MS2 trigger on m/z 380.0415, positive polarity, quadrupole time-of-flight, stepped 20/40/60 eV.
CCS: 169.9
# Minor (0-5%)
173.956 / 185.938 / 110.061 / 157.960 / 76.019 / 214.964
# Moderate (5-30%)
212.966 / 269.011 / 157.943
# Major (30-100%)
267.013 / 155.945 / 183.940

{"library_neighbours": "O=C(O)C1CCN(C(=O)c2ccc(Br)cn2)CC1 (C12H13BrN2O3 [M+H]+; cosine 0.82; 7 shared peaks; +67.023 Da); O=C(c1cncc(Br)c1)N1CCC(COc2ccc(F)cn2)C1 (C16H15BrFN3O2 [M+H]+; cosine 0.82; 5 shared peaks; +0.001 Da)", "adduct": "[M+H]+", "formula": "C16H15BrFN3O2", "precursor_ion": "C16H16BrFN3O2+", "fragments": "267.013 C11H12BrN2O+; 212.966 C7H6BrN2O+; 155.945 C5H3BrN+", "smiles": "O=C(c1ncccc1Br)N1CCCC(Oc2ncccc2F)C1"}
